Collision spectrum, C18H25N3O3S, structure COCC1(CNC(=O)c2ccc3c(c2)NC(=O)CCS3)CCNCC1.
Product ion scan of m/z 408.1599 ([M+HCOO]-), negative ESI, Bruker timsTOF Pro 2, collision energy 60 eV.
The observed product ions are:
122.0074 3
148.9945 17
150.0018 16
178.0336 15
205.0077 64
334.1221 100
Collision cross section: 201.9
